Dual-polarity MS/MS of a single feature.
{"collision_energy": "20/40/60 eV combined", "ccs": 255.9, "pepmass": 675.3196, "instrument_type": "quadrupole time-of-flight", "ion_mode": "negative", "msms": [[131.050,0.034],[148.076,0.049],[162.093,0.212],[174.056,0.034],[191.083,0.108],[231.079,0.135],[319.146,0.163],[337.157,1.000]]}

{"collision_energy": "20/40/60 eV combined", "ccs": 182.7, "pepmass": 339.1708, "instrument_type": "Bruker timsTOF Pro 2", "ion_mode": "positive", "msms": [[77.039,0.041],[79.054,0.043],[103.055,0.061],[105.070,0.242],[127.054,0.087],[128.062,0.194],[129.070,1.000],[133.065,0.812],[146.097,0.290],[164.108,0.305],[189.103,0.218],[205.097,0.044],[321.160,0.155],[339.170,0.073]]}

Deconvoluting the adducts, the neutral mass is 338.1634 from 675.3196 as [2M-H]-; 338.1635 from 339.1708 as [M+H]+.
Empirical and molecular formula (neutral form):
C20H22N2O3
Main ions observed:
from the [M+H]+ precursor, 164.108 C10H14NO+, 146.097 C10H12N+, 133.065 C9H9O+, 129.070 C10H9+, 105.070 C8H9+
Tentative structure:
O=C(NCC1(O)Cc2ccccc2C1)NC1CCc2c(O)cccc21
